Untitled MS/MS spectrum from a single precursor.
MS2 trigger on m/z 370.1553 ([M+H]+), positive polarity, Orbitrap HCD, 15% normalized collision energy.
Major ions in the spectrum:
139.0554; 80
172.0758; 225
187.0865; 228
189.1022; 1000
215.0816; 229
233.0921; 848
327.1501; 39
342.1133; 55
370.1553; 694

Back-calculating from [M+H]+, 370.1553 - 1.0073 yields a neutral mass of 369.1480 Da.
Mass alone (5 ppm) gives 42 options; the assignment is C20H20FN3O3, error -2.3 ppm, RDBE 12.
How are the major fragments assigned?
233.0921 C12H13N2O3+, loss of C8H8FN
215.0816 C12H11N2O2+, loss of C8H10FNO
189.1022 C11H13N2O+, loss of C9H8FNO2
187.0865 C11H11N2O+, loss of C9H10FNO2
172.0758 C11H10NO+, loss of C9H11FN2O2
The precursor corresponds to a C20H20FN3O3 species with structure COc1cc(F)cc(CNC(=O)N2CCC3(C2)C(=O)Nc2ccccc23)c1.
